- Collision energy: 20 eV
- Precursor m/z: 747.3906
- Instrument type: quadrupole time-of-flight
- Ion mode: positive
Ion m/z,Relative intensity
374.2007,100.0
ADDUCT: [2M+H]+
NEUTRAL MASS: 373.1914
FORMULA: C19H24FN5O2
PRECURSOR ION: C38H49F2N10O4+
RDBE: 10
